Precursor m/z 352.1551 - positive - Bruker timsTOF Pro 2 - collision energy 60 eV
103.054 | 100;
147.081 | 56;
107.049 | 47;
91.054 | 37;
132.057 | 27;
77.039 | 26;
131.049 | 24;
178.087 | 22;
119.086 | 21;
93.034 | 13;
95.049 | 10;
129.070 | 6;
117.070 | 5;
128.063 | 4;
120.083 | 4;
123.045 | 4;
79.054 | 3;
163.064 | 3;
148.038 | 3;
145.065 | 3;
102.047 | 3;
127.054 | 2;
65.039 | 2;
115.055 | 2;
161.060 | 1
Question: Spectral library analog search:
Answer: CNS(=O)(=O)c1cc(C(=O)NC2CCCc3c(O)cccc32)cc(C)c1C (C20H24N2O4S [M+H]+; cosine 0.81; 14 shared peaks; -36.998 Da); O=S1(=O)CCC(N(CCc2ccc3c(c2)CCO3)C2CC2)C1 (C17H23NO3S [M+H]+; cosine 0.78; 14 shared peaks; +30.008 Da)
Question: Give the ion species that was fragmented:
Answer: [M+H]+
Question: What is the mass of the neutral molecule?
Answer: 351.1471
Question: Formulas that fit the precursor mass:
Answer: C21H21NO4 (+2.2 ppm), C9H21F4N7OS (+3.9 ppm), C11H20ClF2N9 (-5.7 ppm); 58 CHNOPSFCl formulas within 10 ppm
Question: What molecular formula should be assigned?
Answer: C21H21NO4
Question: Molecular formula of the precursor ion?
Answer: C21H22NO4+
Question: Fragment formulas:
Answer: 147.081 C10H11O+, 107.049 C7H7O+, 103.054 C8H7+
Question: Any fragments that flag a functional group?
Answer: 91.054 = benzyl/tropylium; 77.039 = phenyl
Question: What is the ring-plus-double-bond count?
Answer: 12
Question: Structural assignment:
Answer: O=C(NC1(c2ccc3c(c2)OCO3)CC1)C1CCCc2c(O)cccc21
Question: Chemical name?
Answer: N-[1-(1,3-dioxaindan-5-yl)cyclopropyl]-5-hydroxy-1,2,3,4-tetrahydronaphthalene-1-carboxamide
